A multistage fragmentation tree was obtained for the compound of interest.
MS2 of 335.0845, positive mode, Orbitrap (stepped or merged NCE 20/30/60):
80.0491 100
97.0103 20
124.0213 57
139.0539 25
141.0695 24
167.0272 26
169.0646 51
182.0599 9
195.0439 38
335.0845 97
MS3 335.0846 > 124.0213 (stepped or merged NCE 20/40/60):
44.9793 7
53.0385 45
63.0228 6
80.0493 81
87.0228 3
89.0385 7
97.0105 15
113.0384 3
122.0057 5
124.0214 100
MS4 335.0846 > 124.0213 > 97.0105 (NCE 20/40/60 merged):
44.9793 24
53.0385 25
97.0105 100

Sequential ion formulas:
C19H15N2O2S+ -(C13H9NO2)-> C6H6NS+ -(CHN)-> C5H5S+
Name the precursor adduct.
[M+H]+
Candidate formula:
C19H14N2O2S
Elucidated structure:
Cc1ccsc1C=NNC(=O)c1cc2c(ccc3ccccc32)o1
